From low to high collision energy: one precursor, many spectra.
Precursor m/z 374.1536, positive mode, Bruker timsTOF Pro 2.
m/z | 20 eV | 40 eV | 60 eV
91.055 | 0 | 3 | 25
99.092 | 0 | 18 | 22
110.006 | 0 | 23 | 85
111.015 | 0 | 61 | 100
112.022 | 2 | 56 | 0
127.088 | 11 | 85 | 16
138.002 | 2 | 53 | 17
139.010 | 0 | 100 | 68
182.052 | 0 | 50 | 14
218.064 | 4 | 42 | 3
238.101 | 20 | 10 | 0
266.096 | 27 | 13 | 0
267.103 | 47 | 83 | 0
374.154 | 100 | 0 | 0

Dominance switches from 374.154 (C19H24N3O3S+) to 111.015 (C5H5NS+) across the collision energy range.
adduct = [M+H]+
fragments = 266.096 C12H16N3O2S+; 238.101 C11H16N3OS+; 218.064 C12H12NOS+; 182.052 C8H10N2OS+; 139.010 C6H5NOS+; 138.002 C6H4NOS+; 127.088 C6H11N2O+; 112.022 C5H6NS+
formula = C19H23N3O3S
smiles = CCC1C(=O)NCCN1C(=O)Cc1csc(COc2ccc(C)cc2)n1
name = 3-ethyl-4-(2-{2-[(4-methylphenoxy)methyl]-1,3-thiazol-4-yl}acetyl)piperazin-2-one
